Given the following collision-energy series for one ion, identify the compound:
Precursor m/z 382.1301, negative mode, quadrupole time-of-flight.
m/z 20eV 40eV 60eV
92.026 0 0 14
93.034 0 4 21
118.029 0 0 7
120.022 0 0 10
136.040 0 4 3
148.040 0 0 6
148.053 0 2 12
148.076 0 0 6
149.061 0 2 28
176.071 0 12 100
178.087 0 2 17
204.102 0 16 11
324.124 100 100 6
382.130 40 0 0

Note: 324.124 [C19H18NO4-] is the top peak at low CE, replaced by 176.071 [C10H10NO2-] once the energy is high.
Precursor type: [M-H]-
Note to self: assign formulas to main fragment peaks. 324.124 C19H18NO4-; 204.102 C12H14NO2-; 178.087 C10H12NO2-; 176.071 C10H10NO2-; 149.061 C9H9O2-; 148.053 C9H8O2-; 120.022 C7H4O2-; 93.034 C6H5O-
Chemical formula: C21H21NO6
2D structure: O=C(O)COc1ccc(C(=O)N2CCCC2c2cccc3c2OCCO3)cc1
